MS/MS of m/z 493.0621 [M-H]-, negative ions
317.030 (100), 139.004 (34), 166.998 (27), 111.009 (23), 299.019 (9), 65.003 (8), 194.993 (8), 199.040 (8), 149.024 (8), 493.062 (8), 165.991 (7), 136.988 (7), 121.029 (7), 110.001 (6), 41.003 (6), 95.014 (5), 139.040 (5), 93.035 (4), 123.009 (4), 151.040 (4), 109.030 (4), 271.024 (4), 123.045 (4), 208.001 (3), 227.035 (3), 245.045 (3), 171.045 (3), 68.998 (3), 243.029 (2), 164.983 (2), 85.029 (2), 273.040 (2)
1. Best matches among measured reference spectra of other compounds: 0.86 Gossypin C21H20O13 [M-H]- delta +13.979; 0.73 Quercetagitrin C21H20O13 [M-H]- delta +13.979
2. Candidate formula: C21H18O14
3. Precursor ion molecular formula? C21H17O14-
4. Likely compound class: Phenylpropanoids and polyketides > Flavonoids
5. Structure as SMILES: O=C(O)C1OC(Oc2c(O)cc(O)c3c(=O)c(O)c(-c4ccc(O)c(O)c4)oc23)C(O)C(O)C1O
6. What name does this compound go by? Hibifolin
7. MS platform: Orbitrap ID-X, MSn scans merged into one pseudo-MS2
8. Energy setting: stepped or merged NCE 20/30/40/60
